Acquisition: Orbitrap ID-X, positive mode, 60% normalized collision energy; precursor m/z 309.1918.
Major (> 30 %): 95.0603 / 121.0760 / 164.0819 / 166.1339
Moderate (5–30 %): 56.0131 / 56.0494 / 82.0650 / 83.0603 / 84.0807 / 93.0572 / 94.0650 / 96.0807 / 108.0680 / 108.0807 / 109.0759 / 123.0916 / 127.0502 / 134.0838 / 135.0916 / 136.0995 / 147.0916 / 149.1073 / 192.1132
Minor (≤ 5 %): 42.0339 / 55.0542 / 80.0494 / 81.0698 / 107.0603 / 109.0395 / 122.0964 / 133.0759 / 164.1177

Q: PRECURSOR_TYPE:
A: [M+H]+
Q: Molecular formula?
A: C15H24N4O3
Q: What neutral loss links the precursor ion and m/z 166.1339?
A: C6H9NO3
Q: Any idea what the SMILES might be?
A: Cn1cncc1C1CCN(C(=O)NCC2COCCO2)CC1
